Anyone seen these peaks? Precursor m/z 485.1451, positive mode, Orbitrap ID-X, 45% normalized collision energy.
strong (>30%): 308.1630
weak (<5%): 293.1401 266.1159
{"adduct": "[M+H]+", "neutral_mass": "484.1381", "candidate_formulas": "C16H18F2N10O6 (-0.1 ppm), C24H22F2N4O3S (-0.5 ppm), C25H15F3N8 (+1.3 ppm), C21H29ClF4N2S2 (-3.8 ppm), C22H27ClF5O2P (+4.3 ppm); 208 CHNOPSFCl formulas within 5 ppm", "formula": "C24H22F2N4O3S", "class": "Benzimidazoles / Phenylbenzimidazoles", "groups": "amide, aniline nitrogen, sulfonamide, benzene ring, imidazole, aryl fluoride", "name": "4-[5-(3,5-DIFLUOROBENZENESULFONAMIDO)-1-METHYL-1H-1,3-BENZODIAZOL-2-YL]-N-(PROPAN-2-YL)BENZAMIDE", "smiles": "CC(C)NC(=O)c1ccc(-c2nc3cc(NS(=O)(=O)c4cc(F)cc(F)c4)ccc3n2C)cc1"}
